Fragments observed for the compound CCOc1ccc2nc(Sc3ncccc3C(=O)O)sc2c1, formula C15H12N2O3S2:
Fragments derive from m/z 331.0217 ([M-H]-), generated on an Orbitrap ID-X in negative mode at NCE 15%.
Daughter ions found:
164.988, 6
194.027, 100
257.991, 16
287.030, 23
